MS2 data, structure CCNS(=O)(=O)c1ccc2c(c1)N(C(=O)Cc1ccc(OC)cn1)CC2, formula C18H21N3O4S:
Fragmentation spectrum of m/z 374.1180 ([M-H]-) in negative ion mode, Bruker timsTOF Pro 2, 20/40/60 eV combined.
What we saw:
105.0219, 7% (C6H3NO-); 108.0126, 10% (C2H6NO2S-); 117.0578, 10%; 133.0165, 30% (C7H3NO2-); 148.0403, 100% (C8H6NO2-); 161.1074, 3%; 180.0132, 2% (C8H6NO2S-); 181.0197, 14% (C8H7NO2S-); 223.0550, 2% (C10H11N2O2S-); 225.0709, 82%; 374.1182, 5% (C18H20N3O4S-)
Collision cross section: 193.4
